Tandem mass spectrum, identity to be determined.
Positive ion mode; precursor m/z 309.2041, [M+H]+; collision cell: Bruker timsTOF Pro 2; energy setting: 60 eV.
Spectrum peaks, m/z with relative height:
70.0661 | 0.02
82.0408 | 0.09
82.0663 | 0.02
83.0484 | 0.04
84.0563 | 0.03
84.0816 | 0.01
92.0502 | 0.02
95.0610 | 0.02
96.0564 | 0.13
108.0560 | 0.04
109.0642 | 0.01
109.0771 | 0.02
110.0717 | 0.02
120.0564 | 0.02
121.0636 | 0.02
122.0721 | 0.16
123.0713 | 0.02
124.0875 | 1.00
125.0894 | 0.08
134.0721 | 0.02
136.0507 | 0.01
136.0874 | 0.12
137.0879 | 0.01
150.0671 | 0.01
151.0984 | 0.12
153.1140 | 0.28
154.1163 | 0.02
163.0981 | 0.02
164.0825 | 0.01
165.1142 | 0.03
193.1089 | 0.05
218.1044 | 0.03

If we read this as [M+H]+, the neutral should be 309.2041 - 1.0073 = 308.1968 Da.
Candidate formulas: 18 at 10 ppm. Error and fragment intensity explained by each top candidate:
C11H25FN6O3 -1.3 ppm, 72%
C14H24N6O2 +2.4 ppm, 94%
C19H26F2O +5.4 ppm, 69%
C18H28O4 -6.3 ppm, 75%
C9H22F2N10 -9.3 ppm, 76%
Checked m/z 150.0671 again - fits C7H8N3O+ under C14H24N6O2, nothing fits under C9H22F2N10.
With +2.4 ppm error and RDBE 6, C14H24N6O2 fits the fragments better than the alternatives.
Which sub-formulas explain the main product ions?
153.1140 C7H13N4+, loss of C7H12N2O2
136.0874 C7H10N3+, loss of C7H15N3O2
124.0875 C6H10N3+, loss of C8H15N3O2
122.0721 C6H8N3+, loss of C8H17N3O2
96.0564 C4H6N3+, loss of C10H19N3O2
So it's C1(c2nncn2C(C)C)CCCN(C(=O)CNC(=O)NC)C1, which fits C14H24N6O2.
